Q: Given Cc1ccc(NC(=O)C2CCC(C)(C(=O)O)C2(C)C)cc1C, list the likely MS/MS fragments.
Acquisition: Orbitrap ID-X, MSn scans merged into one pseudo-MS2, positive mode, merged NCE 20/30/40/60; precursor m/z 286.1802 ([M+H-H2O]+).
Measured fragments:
41.0386	12	C3H5+
55.0541	18	C4H7+
69.0696	43	C5H9+
111.1165	89	C8H15+
120.0805	28	C8H10N+
148.0751	44	C9H10NO+
258.1851	100	C17H24NO+
286.1802	82	C18H24NO2+
